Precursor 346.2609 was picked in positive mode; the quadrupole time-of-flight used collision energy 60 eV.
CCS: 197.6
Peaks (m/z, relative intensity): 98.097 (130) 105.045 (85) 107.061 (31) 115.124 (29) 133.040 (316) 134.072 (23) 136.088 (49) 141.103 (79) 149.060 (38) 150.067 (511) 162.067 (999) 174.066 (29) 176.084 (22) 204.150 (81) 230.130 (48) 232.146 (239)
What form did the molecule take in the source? [M+H]+. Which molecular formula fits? C19H31N5O. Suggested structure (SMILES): Cc1cc(NC(=O)NCC2CCCNC2)cnc1N1CCCCC1C.
